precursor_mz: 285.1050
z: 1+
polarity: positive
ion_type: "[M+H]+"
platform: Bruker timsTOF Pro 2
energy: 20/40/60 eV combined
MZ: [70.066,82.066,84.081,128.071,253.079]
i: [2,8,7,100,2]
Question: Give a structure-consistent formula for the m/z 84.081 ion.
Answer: C5H10N+
Question: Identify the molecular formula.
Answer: C13H14F2N2O3
Question: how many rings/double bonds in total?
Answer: 7
Question: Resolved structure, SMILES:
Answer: O=C(OC)N1CCCC1C(=O)Nc1ccc(F)c(F)c1
